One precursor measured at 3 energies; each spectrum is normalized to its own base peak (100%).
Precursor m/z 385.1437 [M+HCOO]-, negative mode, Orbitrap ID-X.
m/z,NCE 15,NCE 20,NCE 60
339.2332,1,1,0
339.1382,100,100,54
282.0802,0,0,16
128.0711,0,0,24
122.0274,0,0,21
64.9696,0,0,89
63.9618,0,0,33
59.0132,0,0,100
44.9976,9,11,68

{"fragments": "339.1382 C16H23N2O4S-, 282.0802 C13H16NO4S-, 128.0711 C6H10NO2-, 122.0274 C3H8NO2S-, 64.9696 HO2S-, 63.9618 O2S-", "formula": "C16H24N2O4S", "smiles": "CCCNS(=O)(=O)c1ccc(CCC(=O)N2CCOCC2)cc1", "name": "4-(3-Morpholin-4-yl-3-oxo-propyl)-N-propyl-benzenesulfonamide"}
